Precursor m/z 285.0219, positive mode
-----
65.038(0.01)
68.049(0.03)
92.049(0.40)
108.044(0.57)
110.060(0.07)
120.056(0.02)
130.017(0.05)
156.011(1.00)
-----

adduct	[M+H]+
formula	C10H9ClN4O2S
precursor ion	C10H10ClN4O2S+
rdbe	8
smiles	Nc1ccc(S(=O)(=O)Nc2ccc(Cl)nn2)cc1
name	Sulfachloropyridazine
instrument	Orbitrap ID-X
collision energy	NCE 30
